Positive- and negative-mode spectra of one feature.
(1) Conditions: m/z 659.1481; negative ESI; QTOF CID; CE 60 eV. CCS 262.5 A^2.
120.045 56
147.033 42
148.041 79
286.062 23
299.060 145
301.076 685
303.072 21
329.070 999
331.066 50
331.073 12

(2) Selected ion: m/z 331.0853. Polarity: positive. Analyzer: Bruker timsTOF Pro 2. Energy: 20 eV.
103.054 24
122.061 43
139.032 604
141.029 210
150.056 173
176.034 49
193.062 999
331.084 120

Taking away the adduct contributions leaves 330.0777 from 659.1481 as [2M-H]-; 330.0780 from 331.0853 as [M+H]+.
{"formula": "C17H15ClN2O3", "fragments": "from the [M+H]+ precursor, 193.062 C9H9N2O3+, 176.034 C9H6NO3+, 150.056 C8H8NO2+, 139.032 C8H8Cl+, 122.061 C7H8NO+", "smiles": "CC(NC(=O)c1ccc2c(c1)NC(=O)CO2)c1cccc(Cl)c1"}
